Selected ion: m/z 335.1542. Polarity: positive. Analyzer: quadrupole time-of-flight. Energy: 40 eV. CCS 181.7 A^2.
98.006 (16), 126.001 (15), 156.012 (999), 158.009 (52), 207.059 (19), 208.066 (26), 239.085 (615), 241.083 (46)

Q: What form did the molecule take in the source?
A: [M+H]+
Q: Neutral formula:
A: C16H22N4O2S
Q: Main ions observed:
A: 239.085 C11H15N2O2S+; 156.012 C6H6NO2S+
Q: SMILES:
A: COCc1nc(C(=O)N2CCCC2Cn2nc(C)cc2C)cs1
